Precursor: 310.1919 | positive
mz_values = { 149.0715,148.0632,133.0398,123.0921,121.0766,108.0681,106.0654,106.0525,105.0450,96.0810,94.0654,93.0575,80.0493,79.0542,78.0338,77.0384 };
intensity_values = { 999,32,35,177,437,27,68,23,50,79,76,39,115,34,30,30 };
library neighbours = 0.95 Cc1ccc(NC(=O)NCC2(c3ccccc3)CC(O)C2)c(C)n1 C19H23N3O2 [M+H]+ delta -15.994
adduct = [M+H]+
candidate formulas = C19H23N3O (+1.7 ppm), C9H21F2N9O (+2.9 ppm), C17H28NO2P (-3.7 ppm), C14H23F4N3 (+5.9 ppm), C16H27N3OS (-9.2 ppm); 16 CHNOPSFCl formulas within 10 ppm
formula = C19H23N3O
fragments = 149.0715 C8H9N2O+; 123.0921 C7H11N2+; 121.0766 C7H9N2+; 106.0654 C7H8N+; 105.0450 C6H5N2+; 96.0810 C6H10N+; 94.0654 C6H8N+; 80.0493 C5H6N+
rdbe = 10
smiles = Cc1ccc(NC(=O)NCC2(C)Cc3ccccc3C2)c(C)n1
name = 1-(2,6-dimethylpyridin-3-yl)-3-[(2-methyl-2,3-dihydro-1H-inden-2-yl)methyl]urea
instrument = Bruker timsTOF Pro 2
collision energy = 60 eV
ccs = 176.3
